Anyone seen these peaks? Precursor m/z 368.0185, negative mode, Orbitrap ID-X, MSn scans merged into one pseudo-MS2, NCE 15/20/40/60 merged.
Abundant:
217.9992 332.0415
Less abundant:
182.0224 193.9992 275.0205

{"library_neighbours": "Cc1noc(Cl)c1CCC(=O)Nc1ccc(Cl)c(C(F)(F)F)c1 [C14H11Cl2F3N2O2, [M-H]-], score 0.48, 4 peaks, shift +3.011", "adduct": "[M+Cl]-", "neutral_mass": "333.0492", "formula": "C13H11ClF3N3O2", "fragments": "332.0415 C13H10ClF3N3O2-, 193.9992 C7H4ClF3N-", "groups": "aniline nitrogen; benzene ring; pyrimidine; trifluoromethyl; aryl chloride", "smiles": "n1(C)c(Nc2ccc(Cl)c(C(F)(F)F)c2)cc(=O)n(C)c1=O", "name": "6-[4-chloro-3-(trifluoromethyl)anilino]-1,3-dimethyl-2,4(1H,3H)-pyrimidinedione"}
